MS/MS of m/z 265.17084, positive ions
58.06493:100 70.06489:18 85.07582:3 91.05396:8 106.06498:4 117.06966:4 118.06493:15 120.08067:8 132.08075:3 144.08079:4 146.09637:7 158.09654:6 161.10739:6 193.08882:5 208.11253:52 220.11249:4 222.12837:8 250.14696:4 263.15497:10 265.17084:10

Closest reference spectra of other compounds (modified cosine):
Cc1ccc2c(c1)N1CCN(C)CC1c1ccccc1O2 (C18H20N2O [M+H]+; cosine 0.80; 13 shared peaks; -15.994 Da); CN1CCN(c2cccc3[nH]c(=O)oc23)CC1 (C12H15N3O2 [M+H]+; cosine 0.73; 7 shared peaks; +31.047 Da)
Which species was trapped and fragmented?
[M+H]+
Give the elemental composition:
C18H20N2
Class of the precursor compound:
Benzazepines / Dibenzazepines
Q: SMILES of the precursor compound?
CN1CCN2c3ccccc3Cc3ccccc3C2C1
Assigned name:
mianserin
MS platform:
Orbitrap ID-X
Collision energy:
NCE 45%
